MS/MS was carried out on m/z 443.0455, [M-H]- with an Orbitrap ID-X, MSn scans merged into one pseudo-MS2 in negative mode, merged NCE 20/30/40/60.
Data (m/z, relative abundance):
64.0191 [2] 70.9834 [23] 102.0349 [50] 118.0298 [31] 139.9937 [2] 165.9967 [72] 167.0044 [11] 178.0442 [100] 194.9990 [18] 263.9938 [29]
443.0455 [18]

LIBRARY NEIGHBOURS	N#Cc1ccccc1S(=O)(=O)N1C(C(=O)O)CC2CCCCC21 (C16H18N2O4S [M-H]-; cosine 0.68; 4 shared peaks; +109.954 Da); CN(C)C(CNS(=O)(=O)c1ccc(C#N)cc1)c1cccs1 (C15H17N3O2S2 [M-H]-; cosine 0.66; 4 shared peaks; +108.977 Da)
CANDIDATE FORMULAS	C17H10ClF5N6O (+0.7 ppm), C14H20Cl2FN4O5P (-1.0 ppm), C17H15F3N4O3S2 (-2.2 ppm); 191 CHNOPSFCl formulas within 5 ppm
FORMULA	C17H15F3N4O3S2
SMILES	Cc1c(C)nnc2sc(C(=O)NCc3ccc(S(=O)(=O)C(F)(F)F)cc3)c(N)c12
